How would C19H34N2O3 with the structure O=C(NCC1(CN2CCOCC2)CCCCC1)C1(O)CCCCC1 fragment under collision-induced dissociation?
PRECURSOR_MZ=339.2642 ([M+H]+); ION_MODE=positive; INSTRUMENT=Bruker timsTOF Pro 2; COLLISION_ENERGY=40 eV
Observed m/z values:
81.071 (169), 100.077 (233), 109.065 (385), 109.102 (267), 126.092 (162), 126.128 (388), 138.092 (93), 196.171 (393), 234.186 (846), 239.176 (282), 252.196 (952), 321.255 (97), 339.265 (999)
Ion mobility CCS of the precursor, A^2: 182.7
